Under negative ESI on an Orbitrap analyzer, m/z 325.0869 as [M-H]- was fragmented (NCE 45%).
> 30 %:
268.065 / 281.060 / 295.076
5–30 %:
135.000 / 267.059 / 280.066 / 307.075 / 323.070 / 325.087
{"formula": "C17H15ClN4O", "groups": "alcohol; aniline nitrogen; benzene ring; aryl chloride", "smiles": "OCCNc1nc(-c2ccccc2)nnc1-c1ccc(Cl)cc1"}
